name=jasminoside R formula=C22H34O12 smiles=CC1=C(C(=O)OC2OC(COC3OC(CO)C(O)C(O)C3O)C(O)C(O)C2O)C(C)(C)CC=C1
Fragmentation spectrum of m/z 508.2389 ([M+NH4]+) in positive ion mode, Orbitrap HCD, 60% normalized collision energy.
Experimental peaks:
strong (>30%): 85.0282 149.0963
medium (5-30%): 97.0283 167.1071 121.1011 69.0333 61.0282 127.0389 81.0333 109.0283 57.0333
weak (<5%): 73.0282 105.0697 99.0440 107.0854 139.1118
